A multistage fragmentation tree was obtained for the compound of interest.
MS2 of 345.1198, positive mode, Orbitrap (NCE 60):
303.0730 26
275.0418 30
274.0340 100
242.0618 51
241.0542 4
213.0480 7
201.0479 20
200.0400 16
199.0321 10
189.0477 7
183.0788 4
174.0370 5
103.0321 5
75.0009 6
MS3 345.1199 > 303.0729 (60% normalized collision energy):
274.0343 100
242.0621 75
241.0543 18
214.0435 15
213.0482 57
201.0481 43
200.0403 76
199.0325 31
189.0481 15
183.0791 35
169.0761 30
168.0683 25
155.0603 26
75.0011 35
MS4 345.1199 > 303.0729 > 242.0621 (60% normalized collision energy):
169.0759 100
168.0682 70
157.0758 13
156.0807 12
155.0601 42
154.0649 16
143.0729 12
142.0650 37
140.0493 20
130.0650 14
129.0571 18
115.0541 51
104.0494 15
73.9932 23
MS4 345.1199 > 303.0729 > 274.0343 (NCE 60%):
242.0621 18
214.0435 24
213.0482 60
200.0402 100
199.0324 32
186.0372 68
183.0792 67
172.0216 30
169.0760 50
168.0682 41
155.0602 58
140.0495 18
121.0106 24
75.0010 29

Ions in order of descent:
C17H21N4S2+ -(C3H6)-> C14H15N4S2+ -(C2H5S)-> C12H10N4S+
C17H21N4S2+ -(C3H6)-> C14H15N4S2+ -(C2H5)-> C12H10N4S2+
ADDUCT: [M+H]+
FORMULA: C17H20N4S2
SMILES: CCn1c(SC(C)C)nnc1-c1cc(-c2ccccc2)sc1N
